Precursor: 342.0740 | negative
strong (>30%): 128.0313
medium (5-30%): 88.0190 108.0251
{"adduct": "[M-H]-", "candidate_formulas": "C14H15F2N3O3S (+3.1 ppm), C8H17F4N3O5S (-3.6 ppm), C7H18ClF3N5O3P (+7.3 ppm), C15H16F2NO4P (+8.1 ppm), C9H18FN5O4S2 (+8.3 ppm); 88 CHNOPSFCl formulas within 10 ppm", "formula": "C14H15F2N3O3S", "fragments": "128.0313 C6H4F2N-, 108.0251 C6H3FN-, 88.0190 C6H2N-", "smiles": "CC(C)c1noc(CS(=O)CC(=O)Nc2ccc(F)c(F)c2)n1", "instrument": "Bruker timsTOF Pro 2", "collision_energy": "60 eV", "ccs": "179.4"}
